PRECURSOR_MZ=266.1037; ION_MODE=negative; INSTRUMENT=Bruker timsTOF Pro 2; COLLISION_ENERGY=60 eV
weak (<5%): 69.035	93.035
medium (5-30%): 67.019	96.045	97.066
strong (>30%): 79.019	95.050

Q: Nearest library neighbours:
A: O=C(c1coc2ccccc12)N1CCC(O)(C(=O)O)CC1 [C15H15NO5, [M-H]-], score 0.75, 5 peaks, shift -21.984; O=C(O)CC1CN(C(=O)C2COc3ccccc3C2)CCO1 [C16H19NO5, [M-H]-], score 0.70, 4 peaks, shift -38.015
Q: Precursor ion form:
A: [M-H]-
Q: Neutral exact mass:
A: 267.1107
Q: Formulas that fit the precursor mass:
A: C9H13F4N5 (+1.0 ppm), C13H17NO5 (+1.1 ppm), C7H18N5O4P (+5.0 ppm); 12 CHNOPSFCl formulas within 10 ppm
Q: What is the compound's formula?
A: C13H17NO5
Q: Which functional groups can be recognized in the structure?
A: carboxylic acid, amide, alcohol, furan
Q: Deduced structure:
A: O=C(O)c1occc1CNC(=O)C1(O)CCCCC1
